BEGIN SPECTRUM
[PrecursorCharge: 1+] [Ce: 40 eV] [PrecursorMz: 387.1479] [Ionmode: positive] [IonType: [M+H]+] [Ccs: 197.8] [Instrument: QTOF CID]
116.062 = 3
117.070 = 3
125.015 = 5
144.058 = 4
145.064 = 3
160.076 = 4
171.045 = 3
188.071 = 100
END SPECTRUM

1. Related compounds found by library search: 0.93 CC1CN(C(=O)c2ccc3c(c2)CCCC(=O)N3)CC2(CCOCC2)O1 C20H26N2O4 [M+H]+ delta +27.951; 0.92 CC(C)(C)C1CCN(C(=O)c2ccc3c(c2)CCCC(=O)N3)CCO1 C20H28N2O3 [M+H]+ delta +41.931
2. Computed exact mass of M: 386.1397
3. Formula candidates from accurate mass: C21H23ClN2O3 (+2.3 ppm), C14H17F3N8O2 (-5.3 ppm), C17H19ClN8O (+9.3 ppm); 121 CHNOPSFCl formulas within 10 ppm
4. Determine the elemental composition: C21H23ClN2O3
5. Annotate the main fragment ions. 188.071 C11H10NO2+; 160.076 C10H10NO+; 125.015 C7H6Cl+
6. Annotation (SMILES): O=C1CCCc2cc(C(=O)N(CCCO)Cc3cccc(Cl)c3)ccc2N1
7. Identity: N-[(3-chlorophenyl)methyl]-N-(3-hydroxypropyl)-2-oxo-2,3,4,5-tetrahydro-1H-1-benzazepine-7-carboxamide
